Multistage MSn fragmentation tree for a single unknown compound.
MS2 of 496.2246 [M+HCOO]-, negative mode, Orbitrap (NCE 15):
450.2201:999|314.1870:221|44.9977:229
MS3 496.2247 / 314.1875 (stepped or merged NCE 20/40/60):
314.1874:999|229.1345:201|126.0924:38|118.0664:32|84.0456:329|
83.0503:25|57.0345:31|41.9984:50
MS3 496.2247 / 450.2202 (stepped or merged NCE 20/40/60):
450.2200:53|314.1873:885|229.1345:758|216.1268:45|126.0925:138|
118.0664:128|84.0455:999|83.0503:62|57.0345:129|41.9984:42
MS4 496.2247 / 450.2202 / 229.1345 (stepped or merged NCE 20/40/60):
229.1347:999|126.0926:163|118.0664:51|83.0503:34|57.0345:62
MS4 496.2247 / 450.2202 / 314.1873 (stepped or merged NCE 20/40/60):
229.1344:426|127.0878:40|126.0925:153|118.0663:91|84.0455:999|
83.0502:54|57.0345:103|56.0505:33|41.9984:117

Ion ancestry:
C27H31FN3O5-, minus C9H7FO3 gives C18H24N3O2-
C27H31FN3O5-, minus CH2O2 gives C26H29FN3O3-, minus C12H12FNO2 gives C14H17N2O-
C27H31FN3O5-, minus CH2O2 gives C26H29FN3O3-, minus C8H5FO gives C18H24N3O2-
Formula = C26H30FN3O3
Smiles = O=C(NC(CN1CCCC1=O)c1ccccc1)C1CCCN(C(=O)Cc2ccc(F)cc2)C1
